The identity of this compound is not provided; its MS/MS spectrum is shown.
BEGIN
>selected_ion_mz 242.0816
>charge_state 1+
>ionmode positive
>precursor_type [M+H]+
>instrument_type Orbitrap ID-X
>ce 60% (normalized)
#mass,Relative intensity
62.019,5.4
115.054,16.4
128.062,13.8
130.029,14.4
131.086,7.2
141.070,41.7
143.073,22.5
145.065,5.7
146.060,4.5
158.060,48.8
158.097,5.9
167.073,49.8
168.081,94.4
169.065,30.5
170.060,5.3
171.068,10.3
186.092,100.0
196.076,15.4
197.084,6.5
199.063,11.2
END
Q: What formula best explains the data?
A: C14H11NO3
Q: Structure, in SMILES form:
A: CC1(C)C(=O)NC2=C1C(=O)C(=O)c1ccccc12
